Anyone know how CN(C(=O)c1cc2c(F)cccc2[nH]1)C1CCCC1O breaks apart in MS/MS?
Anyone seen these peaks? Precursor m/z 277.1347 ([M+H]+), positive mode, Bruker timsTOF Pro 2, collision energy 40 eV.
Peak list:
Big peaks: 98.0969; 162.0358; 134.0411
Mid-size peaks: 107.0299; 136.0565
Small peaks: 96.0811
Ion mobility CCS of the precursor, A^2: 163.1
